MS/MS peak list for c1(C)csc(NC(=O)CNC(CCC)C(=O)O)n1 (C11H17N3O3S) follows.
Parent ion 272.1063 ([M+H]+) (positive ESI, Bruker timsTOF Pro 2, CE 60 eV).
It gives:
major [30-100%]: 115.033. moderate [5-30%]: 73.011,84.081,88.022,100.022,127.033. minor [0-5%]: 82.053,102.092.
CCS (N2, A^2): 160.0
